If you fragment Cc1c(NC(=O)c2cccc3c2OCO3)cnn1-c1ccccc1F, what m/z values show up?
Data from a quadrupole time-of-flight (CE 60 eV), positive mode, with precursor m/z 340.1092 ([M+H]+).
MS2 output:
strong (>30%): 149.024
medium (5-30%): 136.056 121.029 93.034 65.039
weak (<5%): 148.056 95.029 77.039
Ion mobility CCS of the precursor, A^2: 179.8
